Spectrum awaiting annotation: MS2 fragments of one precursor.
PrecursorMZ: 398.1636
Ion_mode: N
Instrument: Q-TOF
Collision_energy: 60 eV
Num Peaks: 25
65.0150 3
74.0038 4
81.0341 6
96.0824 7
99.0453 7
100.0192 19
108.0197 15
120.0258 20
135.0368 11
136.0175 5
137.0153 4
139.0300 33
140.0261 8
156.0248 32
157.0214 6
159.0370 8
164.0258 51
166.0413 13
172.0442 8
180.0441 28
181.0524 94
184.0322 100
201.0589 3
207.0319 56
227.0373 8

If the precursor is [M-H]-, then M = 398.1636 + 1.0073 = 399.1709 Da.
Candidate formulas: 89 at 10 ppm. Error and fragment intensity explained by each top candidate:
C20H22FN5O3 +0.5 ppm, 100%
C21H26N3O3P -0.8 ppm, 90%
C18H24F3N5S +1.1 ppm, 88%
C14H23FN9O2P +3.1 ppm, 99%
Rather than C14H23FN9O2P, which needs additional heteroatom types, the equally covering C20H22FN5O3 is selected (+0.5 ppm, RDBE 12).
Can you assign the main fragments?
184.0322 C10H3FN3-, loss of C10H18N2O3
181.0524 C10H5N4-, loss of C10H16FNO3
164.0258 C10H2N3-, loss of C10H19FN2O3
139.0300 C9H3N2-, loss of C11H18FN3O3
120.0258 C7H3FN-, loss of C13H18N4O3
Annotated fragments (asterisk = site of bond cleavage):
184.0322 *c1ccn(-c2ccc(C#N)cc2F)n1
181.0524 *Nc1ccn(-c2ccc(C#N)cc2*)n1
164.0258 *c1ccn(-c2ccc(C#N)cc2*)n1
120.0258 *c1ccc(C#N)cc1F
Answer: C20H22FN5O3, CC1CN(C(=O)Nc2ccn(-c3ccc(C#N)cc3F)n2)CC2(CCOC2C)O1
